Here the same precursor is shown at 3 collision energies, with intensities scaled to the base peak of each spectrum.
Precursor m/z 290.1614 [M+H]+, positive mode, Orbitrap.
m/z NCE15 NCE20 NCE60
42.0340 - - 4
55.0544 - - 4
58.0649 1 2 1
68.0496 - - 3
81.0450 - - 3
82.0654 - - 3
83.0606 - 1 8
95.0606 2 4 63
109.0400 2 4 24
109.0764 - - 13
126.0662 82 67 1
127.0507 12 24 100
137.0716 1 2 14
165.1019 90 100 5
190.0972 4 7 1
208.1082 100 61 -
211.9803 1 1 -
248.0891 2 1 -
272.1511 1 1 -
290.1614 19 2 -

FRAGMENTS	208.1082 C10H14N3O2+, 165.1019 C9H13N2O+, 137.0716 C7H9N2O+, 126.0662 C5H8N3O+, 109.0764 C6H9N2+, 109.0400 C5H5N2O+, 95.0606 C5H7N2+
FORMULA	C14H19N5O2
SMILES	Cn1cnc(C(=O)NCC2(c3cnn(C)c3)CCCO2)c1
